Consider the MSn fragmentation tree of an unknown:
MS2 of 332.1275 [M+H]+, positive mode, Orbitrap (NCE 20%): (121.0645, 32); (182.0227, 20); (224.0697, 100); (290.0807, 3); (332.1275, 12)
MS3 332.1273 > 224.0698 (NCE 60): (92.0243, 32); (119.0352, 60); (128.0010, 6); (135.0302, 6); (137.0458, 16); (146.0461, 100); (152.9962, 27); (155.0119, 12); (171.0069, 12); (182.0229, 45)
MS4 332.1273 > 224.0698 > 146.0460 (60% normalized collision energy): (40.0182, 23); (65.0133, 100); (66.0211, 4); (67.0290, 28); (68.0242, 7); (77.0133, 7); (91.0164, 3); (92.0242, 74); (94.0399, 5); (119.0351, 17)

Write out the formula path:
C16H19ClN5O+ -(C7H8O)-> C9H11ClN5+ -(C3H7Cl)-> C6H4N5+
Based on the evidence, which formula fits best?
C16H18ClN5O
Which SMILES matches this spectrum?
c1(NCc2ccc(OC)cc2)nc(Cl)nc2c1ncn2C(C)C
